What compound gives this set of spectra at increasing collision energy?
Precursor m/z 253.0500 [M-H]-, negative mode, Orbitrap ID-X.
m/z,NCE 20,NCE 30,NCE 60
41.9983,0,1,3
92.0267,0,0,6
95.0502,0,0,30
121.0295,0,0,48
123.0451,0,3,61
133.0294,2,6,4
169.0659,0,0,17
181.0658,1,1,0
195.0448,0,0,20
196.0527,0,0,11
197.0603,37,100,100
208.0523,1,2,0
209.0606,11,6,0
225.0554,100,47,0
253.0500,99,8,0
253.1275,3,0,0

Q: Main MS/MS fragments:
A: 225.0554 C14H9O3-; 209.0606 C14H9O2-; 95.0502 C6H7O-
Q: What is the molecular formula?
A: C15H10O4
Q: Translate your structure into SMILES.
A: O=c1c(O)c(-c2ccc(O)cc2)oc2ccccc12
Q: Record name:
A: 3,4'-DIHYDROXYFLAVONE
